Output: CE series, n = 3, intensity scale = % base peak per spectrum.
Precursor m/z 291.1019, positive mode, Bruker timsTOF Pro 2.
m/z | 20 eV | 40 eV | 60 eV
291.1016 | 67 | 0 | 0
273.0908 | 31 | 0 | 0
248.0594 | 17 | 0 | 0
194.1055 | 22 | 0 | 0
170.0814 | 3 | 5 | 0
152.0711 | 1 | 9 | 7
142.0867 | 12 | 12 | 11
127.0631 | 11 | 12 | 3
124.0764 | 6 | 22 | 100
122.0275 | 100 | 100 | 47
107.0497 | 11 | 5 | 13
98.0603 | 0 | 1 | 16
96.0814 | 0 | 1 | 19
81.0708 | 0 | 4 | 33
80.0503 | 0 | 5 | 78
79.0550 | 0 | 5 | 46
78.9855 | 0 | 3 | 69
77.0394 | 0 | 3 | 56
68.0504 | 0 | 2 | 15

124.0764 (C7H10NO+) becomes the base peak at high energy, while 122.0275 (C3H8NO2S+) holds that role at low energy.
Which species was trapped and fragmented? [M+H]+. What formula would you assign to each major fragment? 273.0908 C11H17N2O4S+, 248.0594 C9H14NO5S+, 194.1055 C10H14N2O2+, 142.0867 C7H12NO2+, 127.0631 C6H9NO2+, 124.0764 C7H10NO+, 122.0275 C3H8NO2S+, 107.0497 C7H7O+. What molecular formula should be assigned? C11H18N2O5S. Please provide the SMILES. CN(CC(=O)N1C2CCC1C(C(=O)O)C2)S(C)(=O)=O.
